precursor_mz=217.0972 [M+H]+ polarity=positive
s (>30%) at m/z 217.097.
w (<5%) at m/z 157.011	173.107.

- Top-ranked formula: C12H12N2O2
- Propose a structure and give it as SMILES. Cc1cc(C)n(-c2ccc(C(=O)O)cc2)n1
- Which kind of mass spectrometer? Orbitrap ID-X
- Energy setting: NCE 20
